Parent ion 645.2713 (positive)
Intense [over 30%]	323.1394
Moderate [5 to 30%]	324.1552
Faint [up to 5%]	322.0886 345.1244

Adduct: [2M+H]+
Formula: C19H18N2O3
Fragments: 323.1394 C19H19N2O3+
Instrument: Bruker timsTOF Pro 2
Collision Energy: 20 eV
Ccs: 247.7
